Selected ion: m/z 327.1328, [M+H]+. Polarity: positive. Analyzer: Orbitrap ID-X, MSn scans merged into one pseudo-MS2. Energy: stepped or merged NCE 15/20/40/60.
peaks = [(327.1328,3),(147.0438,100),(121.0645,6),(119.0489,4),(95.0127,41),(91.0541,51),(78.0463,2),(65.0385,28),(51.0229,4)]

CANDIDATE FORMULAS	C11H15FN8O3 (+1.3 ppm), C15H22ClF3O2 (-1.6 ppm), C18H18N2O4 (-3.5 ppm), C7H19F4N6O2P (+3.7 ppm), C18H24ClFS (-4.9 ppm); 28 CHNOPSFCl formulas within 5 ppm
FORMULA	C18H18N2O4
FRAGMENTS	147.0438 C9H7O2+; 121.0645 C8H9O+; 91.0541 C7H7+; 65.0385 C5H5+; 51.0229 C4H3+
SMILES	COc1ccc(CNC(=O)NCc2ccc(-c3ccco3)o2)cc1
